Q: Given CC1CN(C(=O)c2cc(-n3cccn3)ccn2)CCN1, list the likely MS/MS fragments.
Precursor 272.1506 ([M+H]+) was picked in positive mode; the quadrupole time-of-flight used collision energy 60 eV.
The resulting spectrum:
144.0561 ... 100 "C8H6N3+"
76.0183 ... 88 "C5H2N+"
69.0450 ... 27 "C3H5N2+"
117.0453 ... 26 "C7H5N2+"
171.0666 ... 15 "C9H7N4+"
90.0336 ... 13 "C6H4N+"
104.0370 ... 11 "C6H4N2+"
Collision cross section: 162.5
